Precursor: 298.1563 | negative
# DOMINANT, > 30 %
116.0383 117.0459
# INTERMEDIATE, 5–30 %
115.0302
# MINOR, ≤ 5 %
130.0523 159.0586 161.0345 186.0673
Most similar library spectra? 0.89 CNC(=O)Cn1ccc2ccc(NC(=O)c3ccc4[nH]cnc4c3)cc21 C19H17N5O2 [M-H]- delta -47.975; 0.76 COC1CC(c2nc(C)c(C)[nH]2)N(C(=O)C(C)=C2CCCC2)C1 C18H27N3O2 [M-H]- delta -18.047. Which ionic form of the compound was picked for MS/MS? [M-H]-. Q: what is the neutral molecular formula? C17H21N3O2. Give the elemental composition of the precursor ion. C17H20N3O2-. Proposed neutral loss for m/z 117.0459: C10H15NO2. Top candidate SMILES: [nH]1cnc2c(C(=O)N3CCOCC4(CCCC4)C3)cccc12. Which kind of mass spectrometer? Bruker timsTOF Pro 2. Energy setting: 60 eV. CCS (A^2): 171.3.
